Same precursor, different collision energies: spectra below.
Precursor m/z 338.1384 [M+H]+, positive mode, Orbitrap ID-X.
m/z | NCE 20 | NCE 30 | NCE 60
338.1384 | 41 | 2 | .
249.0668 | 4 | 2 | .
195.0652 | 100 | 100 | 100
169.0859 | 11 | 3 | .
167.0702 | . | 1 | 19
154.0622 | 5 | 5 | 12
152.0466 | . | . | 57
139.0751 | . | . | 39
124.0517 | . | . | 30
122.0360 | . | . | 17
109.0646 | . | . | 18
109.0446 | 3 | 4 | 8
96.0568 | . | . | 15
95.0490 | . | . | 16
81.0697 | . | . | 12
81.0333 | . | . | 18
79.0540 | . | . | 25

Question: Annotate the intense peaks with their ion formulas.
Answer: 195.0652 C10H11O4+, 169.0859 C9H13O3+, 167.0702 C9H11O3+, 154.0622 C8H10O3+, 152.0466 C8H8O3+, 139.0751 C8H11O2+, 124.0517 C7H8O2+, 122.0360 C7H6O2+
Question: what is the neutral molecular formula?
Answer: C20H19NO4
Question: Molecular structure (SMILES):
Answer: COc1cc(C(=O)Nc2ccc3ccccc3c2)cc(OC)c1OC
